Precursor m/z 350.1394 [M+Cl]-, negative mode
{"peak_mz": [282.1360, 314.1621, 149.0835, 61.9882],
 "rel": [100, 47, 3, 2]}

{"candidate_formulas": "C16H21N5O2 (+1.5 ppm), C13H22FN5O3 (-2.1 ppm), C13H25ClF3N3 (+3.5 ppm); 11 CHNOPSFCl formulas within 5 ppm", "formula": "C16H21N5O2", "fragments": "314.1621 C16H20N5O2-; 282.1360 C15H16N5O-; 149.0835 C7H9N4-", "neutral_losses": "ClH (hydrogen chloride) to 314.1621", "smiles": "C1CCC(C(=O)NC(c2nnc3ccccn23)C(C)C)NC1=O", "instrument": "Orbitrap ID-X", "collision_energy": "20% (normalized)"}
